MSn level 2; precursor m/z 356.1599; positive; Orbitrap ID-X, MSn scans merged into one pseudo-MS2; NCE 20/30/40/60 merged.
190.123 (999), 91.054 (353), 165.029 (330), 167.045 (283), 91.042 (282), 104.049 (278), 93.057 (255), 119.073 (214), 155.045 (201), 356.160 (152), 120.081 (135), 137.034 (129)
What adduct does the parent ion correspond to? [M+H]+
Formulas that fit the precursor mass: C19H21N3O4 (-1.6 ppm), C18H24F2NO2P (+3.8 ppm), C12H26FN5O2S2 (+4.0 ppm); 30 CHNOPSFCl formulas within 5 ppm
Best-fit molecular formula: C19H21N3O4
Precursor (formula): C19H22N3O4+
Main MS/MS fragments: 190.123 C12H16NO+; 167.045 C7H7N2O3+; 165.029 C7H5N2O3+; 91.054 C7H7+; 91.042 C6H5N+
Canonical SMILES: Cc1ncc([N+](=O)[O-])cc1C(=O)N1CC(c2ccccc2)OCC1(C)C
